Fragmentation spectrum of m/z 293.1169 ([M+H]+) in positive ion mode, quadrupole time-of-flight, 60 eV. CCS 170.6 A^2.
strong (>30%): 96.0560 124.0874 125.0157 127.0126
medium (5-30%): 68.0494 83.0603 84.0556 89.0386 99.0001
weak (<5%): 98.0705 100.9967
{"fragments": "125.0157 C7H6Cl+, 124.0874 C6H10N3+, 96.0560 C4H6N3+, 89.0386 C7H5+, 68.0494 C4H6N+", "diagnostic_ions": "125.0157 = chlorobenzyl", "formula": "C14H17ClN4O", "rdbe": "8", "groups": "amide; benzene ring; aryl chloride", "smiles": "CCC(NC(=O)Cc1cccc(Cl)c1)c1nc(C)n[nH]1"}
